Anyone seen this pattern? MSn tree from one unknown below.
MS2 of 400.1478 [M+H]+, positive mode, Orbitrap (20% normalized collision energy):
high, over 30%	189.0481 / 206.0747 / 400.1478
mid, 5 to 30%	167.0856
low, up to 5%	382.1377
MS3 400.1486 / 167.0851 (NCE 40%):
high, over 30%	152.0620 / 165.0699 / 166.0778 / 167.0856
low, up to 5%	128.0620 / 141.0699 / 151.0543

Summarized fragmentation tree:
C24H22N3OS+, minus C11H11N3OS gives C13H11+
Which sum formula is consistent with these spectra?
C24H21N3OS
Structural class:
Diphenylmethanes
Please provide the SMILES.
C(C(=O)NCCc1csc(-c2ccccn2)n1)(c1ccccc1)c1ccccc1
